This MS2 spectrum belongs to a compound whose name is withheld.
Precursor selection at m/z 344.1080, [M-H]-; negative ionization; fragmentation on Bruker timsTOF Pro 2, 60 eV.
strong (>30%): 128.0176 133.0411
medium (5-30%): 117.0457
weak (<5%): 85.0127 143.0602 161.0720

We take [M-H]-, so the intact neutral weighs 344.1080 + 1.0073 = 345.1153 Da.
formula_candidates=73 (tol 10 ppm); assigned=C17H19N3O3S; error=+1.6 ppm; rdbe=10
Product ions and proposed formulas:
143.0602 C9H7N2-, loss of C8H11NO3S
133.0411 C7H5N2O-, loss of C10H13NO2S
128.0176 C5H6NOS-, loss of C12H12N2O2
117.0457 C7H5N2-, loss of C10H13NO3S
Fragmentation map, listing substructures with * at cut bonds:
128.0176 *n1c(C)c(C)sc1=O
Hence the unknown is N1(C(=O)CCn2c(C)c(C)sc2=O)CCC(=O)Nc2ccccc21, corresponding to C17H19N3O3S.
Other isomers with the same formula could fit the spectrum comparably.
